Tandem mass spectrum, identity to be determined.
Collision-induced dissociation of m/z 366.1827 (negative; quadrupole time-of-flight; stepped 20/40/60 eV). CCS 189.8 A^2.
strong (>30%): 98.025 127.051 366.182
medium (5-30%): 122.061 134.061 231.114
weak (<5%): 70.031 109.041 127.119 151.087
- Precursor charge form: [M-H]-
- Candidate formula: C21H25N3O3
- Structural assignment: Cc1cc(C)c(CNC(=O)C2CC(=O)N(CCc3ccccc3)C2)c(=O)[nH]1
- Name: N-[(4,6-dimethyl-2-oxo-1,2-dihydropyridin-3-yl)methyl]-5-oxo-1-(2-phenylethyl)pyrrolidine-3-carboxamide
